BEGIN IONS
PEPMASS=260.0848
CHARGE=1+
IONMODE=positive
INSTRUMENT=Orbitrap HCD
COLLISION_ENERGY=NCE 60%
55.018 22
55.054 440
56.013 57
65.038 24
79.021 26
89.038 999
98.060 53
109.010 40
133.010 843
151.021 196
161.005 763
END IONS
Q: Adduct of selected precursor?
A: [M+H]+
Q: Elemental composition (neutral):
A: C13H13N3OS
Q: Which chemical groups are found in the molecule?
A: amide, benzene ring, pyrrolidine
Q: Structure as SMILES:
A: O=C(c1ccc(-c2csnn2)cc1)N1CCCC1
